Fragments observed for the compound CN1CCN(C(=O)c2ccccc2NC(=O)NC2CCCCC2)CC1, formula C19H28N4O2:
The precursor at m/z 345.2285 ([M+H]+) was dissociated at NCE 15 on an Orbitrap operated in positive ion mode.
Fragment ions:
#1 220.1443(100) "C12H18N3O+"
#2 246.1237(22) "C13H16N3O2+"
#3 101.1070(8) "C5H13N2+"
#4 120.0444(5) "C7H6NO+"
#5 245.1285(4) "C14H17N2O2+"
#6 345.2284(4) "C19H29N4O2+"
